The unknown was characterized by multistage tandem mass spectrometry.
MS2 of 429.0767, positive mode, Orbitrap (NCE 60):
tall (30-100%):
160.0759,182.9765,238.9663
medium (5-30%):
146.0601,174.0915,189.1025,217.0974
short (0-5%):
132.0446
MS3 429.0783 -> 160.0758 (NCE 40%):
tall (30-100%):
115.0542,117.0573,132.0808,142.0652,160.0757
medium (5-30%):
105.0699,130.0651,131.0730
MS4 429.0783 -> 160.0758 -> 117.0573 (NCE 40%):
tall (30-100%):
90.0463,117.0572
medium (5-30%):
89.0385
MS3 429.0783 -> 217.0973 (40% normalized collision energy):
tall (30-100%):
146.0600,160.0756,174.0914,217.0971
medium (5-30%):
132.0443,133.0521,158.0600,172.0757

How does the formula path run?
C22H19Cl2N2O3+ -(C12H9Cl2NO2)-> C10H10NO+ -(C2H3O)-> C8H7N+
C22H19Cl2N2O3+ -(C10H6Cl2O)-> C12H13N2O2+
- How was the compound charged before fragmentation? [M+H]+
- What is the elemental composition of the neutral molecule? C22H18Cl2N2O3
- What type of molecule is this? Alkaloids and derivatives > Lupin alkaloids > Cytisine and derivatives
- SMILES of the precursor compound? O=C(c1ccc(-c2c(Cl)cccc2Cl)o1)N1CC2CC(C1)c1cccc(=O)n1C2
